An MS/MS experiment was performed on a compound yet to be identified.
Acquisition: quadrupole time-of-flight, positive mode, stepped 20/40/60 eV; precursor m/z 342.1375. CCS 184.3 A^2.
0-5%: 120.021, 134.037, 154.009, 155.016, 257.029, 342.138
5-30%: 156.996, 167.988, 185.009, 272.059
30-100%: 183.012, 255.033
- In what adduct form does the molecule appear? [M+H]+
- Formula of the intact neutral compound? C16H23NO5S
- Functional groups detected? amide, benzene ring
- Structure, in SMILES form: CCC(C)(C)NC(=O)CCS(=O)(=O)c1ccc2c(c1)OCCO2
- Compound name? 3-(2,3-dihydro-1,4-benzodioxine-6-sulfonyl)-N-(2-methylbutan-2-yl)propanamide
